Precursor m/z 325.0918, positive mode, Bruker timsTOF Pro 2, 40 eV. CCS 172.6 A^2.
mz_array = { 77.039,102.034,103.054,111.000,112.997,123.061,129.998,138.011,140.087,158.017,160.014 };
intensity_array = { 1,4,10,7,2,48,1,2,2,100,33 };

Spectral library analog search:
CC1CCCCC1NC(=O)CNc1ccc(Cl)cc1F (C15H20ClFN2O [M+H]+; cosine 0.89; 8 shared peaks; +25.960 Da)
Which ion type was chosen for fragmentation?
[M+H]+
Write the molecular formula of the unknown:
C16H15ClF2N2O
What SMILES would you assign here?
O=C(CNc1ccc(Cl)cc1F)NCCc1ccc(F)cc1
